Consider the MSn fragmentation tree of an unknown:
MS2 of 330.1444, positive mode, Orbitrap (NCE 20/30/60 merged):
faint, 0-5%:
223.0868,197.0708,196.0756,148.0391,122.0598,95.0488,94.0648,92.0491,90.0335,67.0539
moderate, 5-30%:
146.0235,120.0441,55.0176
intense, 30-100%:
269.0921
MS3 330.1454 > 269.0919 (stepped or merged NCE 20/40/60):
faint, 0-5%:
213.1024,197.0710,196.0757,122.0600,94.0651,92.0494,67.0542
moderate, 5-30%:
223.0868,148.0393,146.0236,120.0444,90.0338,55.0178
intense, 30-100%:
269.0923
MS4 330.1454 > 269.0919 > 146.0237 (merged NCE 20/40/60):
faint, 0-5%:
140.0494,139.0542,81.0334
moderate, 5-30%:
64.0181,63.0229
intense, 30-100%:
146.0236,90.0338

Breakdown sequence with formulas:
C17H20N3O4+ -(C2H7NO)-> C15H13N2O3+ -(C7H9NO)-> C8H4NO2+
ADDUCT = [M+H]+
FORMULA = C17H19N3O4
SMILES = CON(C)C(=O)c1ccccc1NC(=O)c1noc2c1CCCC2
